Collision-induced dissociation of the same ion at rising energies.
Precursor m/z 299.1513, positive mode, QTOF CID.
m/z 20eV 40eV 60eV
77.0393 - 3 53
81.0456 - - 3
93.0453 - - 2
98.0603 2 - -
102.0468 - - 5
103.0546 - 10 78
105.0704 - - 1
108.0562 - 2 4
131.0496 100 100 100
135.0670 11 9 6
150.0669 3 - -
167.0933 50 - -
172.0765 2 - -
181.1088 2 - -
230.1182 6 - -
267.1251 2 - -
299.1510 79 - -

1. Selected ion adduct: [M+H]+
2. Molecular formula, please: C16H18N4O2
3. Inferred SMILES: c1cccc2c(CN3CC(OC)CC3c3ncn[nH]3)coc12
